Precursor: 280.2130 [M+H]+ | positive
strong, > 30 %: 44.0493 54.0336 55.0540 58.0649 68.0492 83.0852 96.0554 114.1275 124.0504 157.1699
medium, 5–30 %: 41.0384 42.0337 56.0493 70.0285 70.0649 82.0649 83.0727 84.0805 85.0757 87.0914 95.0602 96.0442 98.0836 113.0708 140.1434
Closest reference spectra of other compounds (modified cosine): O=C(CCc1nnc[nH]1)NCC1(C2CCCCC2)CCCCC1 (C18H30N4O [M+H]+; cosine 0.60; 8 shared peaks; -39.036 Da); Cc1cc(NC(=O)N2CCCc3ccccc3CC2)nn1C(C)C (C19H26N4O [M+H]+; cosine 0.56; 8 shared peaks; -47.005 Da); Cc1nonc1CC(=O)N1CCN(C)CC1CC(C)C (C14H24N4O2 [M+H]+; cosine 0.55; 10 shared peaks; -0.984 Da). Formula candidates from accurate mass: C14H25N5O (-0.7 ppm), C13H29NO5 (+4.1 ppm), C11H26FN5O2 (-4.8 ppm). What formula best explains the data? C14H25N5O. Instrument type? Orbitrap ID-X. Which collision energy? NCE 60.
